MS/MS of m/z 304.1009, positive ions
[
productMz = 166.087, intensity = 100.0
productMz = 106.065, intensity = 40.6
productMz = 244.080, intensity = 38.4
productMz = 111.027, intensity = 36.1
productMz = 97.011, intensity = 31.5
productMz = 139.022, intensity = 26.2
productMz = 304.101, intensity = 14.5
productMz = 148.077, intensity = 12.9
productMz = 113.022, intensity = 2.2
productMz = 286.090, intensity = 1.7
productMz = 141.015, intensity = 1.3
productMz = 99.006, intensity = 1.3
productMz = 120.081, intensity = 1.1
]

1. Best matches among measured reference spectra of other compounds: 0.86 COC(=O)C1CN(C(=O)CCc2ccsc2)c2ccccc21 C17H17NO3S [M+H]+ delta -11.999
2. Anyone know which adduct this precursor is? [M+H]+
3. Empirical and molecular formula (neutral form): C16H17NO3S
4. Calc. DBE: 9
5. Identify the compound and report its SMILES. c1cc(CCC(=O)O)ccc1NC(=O)CCc1ccsc1
6. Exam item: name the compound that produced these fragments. 3-{4-[3-(thiophen-3-yl)propanamido]phenyl}propanoic acid
7. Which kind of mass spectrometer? Bruker timsTOF Pro 2
8. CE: 20 eV
9. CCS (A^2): 173.1
